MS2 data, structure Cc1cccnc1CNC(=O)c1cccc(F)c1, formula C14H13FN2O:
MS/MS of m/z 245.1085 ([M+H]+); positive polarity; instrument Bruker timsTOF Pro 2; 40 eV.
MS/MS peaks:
95.0298   1.00 C6H4F+, 123.0249   0.99 C7H4FO+, 106.0659   0.49, 79.0546   0.10 C6H7+, 77.0393   0.06,
75.0238   0.05, 113.0404   0.04, 74.0161   0.04, 78.0340   0.02 C5H4N+
